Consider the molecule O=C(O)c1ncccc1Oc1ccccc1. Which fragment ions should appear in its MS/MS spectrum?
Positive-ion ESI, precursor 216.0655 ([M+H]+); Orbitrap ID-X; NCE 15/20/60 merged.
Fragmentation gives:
ions <- data.frame(Mz = c(198.055, 115.054, 142.065, 216.066, 170.060, 141.057),
  intensity = c(1000, 480, 117, 86, 74, 42),
  ion = c("C12H8NO2+", NA, "C10H8N+", "C12H10NO3+", "C11H8NO+", "C10H7N+"))
